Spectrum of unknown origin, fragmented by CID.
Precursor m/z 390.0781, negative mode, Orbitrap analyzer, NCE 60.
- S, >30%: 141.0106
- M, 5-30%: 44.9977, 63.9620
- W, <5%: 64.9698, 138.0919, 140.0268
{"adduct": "[M+HCOO]-", "formula": "C15H20ClNO4S", "smiles": "c1(Cl)ccc(C)cc1OC(C)C(=O)NC1CCS(=O)(=O)CC1"}
